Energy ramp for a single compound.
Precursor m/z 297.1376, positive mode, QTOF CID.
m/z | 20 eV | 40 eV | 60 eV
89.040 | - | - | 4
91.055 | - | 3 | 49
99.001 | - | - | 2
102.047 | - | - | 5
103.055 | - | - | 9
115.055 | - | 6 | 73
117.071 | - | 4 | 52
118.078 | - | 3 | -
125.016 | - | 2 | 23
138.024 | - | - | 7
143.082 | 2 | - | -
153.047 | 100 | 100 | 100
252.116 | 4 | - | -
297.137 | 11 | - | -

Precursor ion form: [M+H]+. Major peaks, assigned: 153.047 C9H10Cl+, 125.016 C7H6Cl+, 117.071 C9H9+, 115.055 C9H7+, 91.055 C7H7+. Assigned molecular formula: C15H21ClN2O2. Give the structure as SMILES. c1(C)cc(Cl)cc(C)c1CN1CC(OC)CC1C(N)=O. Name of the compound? (2S,4S)-1-[(4-chloro-2,6-dimethylphenyl)methyl]-4-methoxypyrrolidine-2-carboxamide.
